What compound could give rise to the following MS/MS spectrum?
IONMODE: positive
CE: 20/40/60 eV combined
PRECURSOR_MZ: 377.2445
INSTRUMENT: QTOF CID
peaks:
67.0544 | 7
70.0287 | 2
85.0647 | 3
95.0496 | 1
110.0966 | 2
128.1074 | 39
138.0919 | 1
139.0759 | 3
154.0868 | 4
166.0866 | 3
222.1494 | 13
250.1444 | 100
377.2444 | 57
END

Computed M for [M+H]+: 377.2445 - 1.0073 = 376.2372
Of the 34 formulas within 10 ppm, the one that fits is C21H32N2O4 (+2.7 ppm, RDBE 7).
Subformula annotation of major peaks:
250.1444 C14H20NO3+, loss of C7H13NO
222.1494 C13H20NO2+, loss of C8H13NO2
154.0868 C8H12NO2+, loss of C13H21NO2
139.0759 C8H11O2+, loss of C13H22N2O2
128.1074 C7H14NO+, loss of C14H19NO3
85.0647 C5H9O+, loss of C16H24N2O3
67.0544 C5H7+, loss of C16H26N2O4
These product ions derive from O=C(C1CCC(C(=O)N2CCOC3CCCC32)C1)N1CCOC2CCCC21, molecular formula C21H32N2O4.
Without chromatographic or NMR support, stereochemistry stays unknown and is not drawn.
